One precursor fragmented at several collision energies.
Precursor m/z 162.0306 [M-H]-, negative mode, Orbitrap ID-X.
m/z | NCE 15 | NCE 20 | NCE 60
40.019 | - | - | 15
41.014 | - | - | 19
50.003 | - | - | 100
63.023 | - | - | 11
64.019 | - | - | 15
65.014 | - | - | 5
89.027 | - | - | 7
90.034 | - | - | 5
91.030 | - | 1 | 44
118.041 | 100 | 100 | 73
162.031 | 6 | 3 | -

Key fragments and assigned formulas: 118.041 C6H4N3-. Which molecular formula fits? C7H5N3O2. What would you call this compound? [1,2,4]TRIAZOLO[4,3-A]PYRIDINE-5-CARBOXYLIC ACID. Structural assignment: O=C(O)c1cccc2nncn12.
